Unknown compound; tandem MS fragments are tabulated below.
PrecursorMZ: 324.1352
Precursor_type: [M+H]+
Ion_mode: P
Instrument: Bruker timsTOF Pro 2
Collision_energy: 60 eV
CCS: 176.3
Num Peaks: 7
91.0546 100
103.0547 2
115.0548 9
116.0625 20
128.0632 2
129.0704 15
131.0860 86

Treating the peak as [M+H]+ leaves a neutral of 324.1352 - 1.0073 = 323.1279 Da.
Accurate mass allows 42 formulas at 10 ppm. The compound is C18H17N3O3 (+2.9 ppm, 12 rings plus double bonds).
Explained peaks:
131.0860 C10H11+, loss of C8H7N3O3
129.0704 C10H9+, loss of C8H9N3O3
116.0625 C9H8+, loss of C9H10N3O3
115.0548 C9H7+, loss of C9H11N3O3
91.0546 C7H7+, loss of C11H11N3O3; benzyl/tropylium
Fragment-to-structure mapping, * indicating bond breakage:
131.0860 *C1CCCc2ccccc21
129.0704 *C1CCCc2ccccc21
116.0625 *CCCc1ccccc1*
115.0548 *CCCc1ccccc1*
Structure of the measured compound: N-{[5-(furan-2-yl)-1,2,4-oxadiazol-3-yl]methyl}-1,2,3,4-tetrahydronaphthalene-1-carboxamide, C18H17N3O3, O=C(NCc1noc(-c2ccco2)n1)C1CCCc2ccccc21.
